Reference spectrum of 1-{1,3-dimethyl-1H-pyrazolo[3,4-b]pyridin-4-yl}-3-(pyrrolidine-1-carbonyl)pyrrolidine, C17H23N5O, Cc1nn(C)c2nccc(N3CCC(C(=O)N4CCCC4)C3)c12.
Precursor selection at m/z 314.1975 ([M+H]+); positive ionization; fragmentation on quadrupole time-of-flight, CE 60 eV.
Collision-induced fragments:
S, over 30%: 175.0984
M, 5 to 30%: 215.1296 146.0718 84.0808 131.0603 148.0844 160.0771
